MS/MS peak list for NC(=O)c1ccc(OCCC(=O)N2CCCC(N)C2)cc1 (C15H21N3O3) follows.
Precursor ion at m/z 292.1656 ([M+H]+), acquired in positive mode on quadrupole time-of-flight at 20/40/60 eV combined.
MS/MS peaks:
# TALL (>30%)
155.118 [C8H15N2O+]; 275.139 [C15H19N2O3+]; 84.081 [C5H10N+]; 292.166 [C15H22N3O3+]
# MEDIUM (5-30%)
138.093 [C8H12NO+]; 137.108 [C8H13N2+]; 258.113 [C15H16NO3+]; 149.060 [C9H9O2+]
